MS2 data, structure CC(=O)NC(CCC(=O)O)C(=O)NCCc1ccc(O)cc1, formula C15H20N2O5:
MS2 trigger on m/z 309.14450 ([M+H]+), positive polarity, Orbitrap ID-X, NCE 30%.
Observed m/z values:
[84.04452, 11] "C4H6NO+"|[121.06503, 100] "C8H9O+"|[126.05519, 5] "C6H8NO2+"
[130.05011, 59] "C5H8NO3+"|[138.09169, 28] "C8H12NO+"|[172.06090, 2] "C7H10NO4+"
[203.11841, 8] "C12H15N2O+"|[204.10243, 51] "C12H14NO2+"|[221.12909, 17] "C12H17N2O2+"
[249.12392, 13] "C13H17N2O3+"|[250.10782, 10] "C13H16NO4+"|[267.13446, 4] "C13H19N2O4+"
